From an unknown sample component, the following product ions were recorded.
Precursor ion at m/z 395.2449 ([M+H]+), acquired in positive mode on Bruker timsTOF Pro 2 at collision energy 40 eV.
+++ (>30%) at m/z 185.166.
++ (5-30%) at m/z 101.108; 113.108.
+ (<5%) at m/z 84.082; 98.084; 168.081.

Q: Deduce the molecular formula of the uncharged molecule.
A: C23H30N4O2
Q: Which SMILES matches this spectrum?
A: CC1CN(C2CCOCC2)CCN1C(=O)NCc1cccc(-c2cccnc2)c1
